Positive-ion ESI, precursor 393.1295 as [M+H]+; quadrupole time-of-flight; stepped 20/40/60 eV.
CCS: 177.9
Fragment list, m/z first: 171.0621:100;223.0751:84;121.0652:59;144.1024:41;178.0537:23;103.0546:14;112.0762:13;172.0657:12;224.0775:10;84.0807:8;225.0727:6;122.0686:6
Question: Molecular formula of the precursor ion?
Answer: C16H23F2N2O5S+
Question: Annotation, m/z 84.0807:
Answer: C5H10N+
Question: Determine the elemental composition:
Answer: C16H22F2N2O5S
Question: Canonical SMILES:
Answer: C(F)(F)Oc1ccc(C(C)NS(=O)(=O)N2CCC(C(=O)OC)CC2)cc1
